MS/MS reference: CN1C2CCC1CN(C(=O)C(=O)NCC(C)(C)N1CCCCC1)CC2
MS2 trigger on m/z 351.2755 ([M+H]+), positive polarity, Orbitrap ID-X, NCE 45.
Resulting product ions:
strong (>30%): 86.0963 [C5H12N+], 98.0963 [C6H12N+], 167.1179 [C9H15N2O+], 266.1864 [C14H24N3O2+]
medium (5-30%): 70.0650 [C4H8N+], 110.0963 [C7H12N+], 124.1120 [C8H14N+], 183.1491 [C10H19N2O+]
weak (<5%): 84.0807 [C5H10N+], 111.0552 [C5H7N2O+], 139.1229 [C8H15N2+], 140.1433 [C9H18N+]
